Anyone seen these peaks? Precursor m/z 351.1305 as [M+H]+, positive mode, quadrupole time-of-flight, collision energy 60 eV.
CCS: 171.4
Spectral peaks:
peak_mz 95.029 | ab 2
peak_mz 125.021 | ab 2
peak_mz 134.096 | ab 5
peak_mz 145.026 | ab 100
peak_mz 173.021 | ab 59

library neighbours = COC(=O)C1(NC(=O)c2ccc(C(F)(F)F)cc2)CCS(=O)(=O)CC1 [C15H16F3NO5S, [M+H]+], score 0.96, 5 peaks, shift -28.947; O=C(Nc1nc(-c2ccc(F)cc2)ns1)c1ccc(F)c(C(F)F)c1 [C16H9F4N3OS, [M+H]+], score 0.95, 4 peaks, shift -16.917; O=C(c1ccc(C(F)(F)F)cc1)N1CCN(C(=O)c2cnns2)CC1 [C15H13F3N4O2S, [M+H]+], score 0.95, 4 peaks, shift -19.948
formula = C18H17F3N2O2
groups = amide, benzene ring, trifluoromethyl
smiles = CN(C)C(=O)C(NC(=O)c1ccccc1C(F)(F)F)c1ccccc1
